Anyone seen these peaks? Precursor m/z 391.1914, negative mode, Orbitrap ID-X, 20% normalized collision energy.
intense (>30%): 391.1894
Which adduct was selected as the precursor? [M-H]-. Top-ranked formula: C25H28O4.
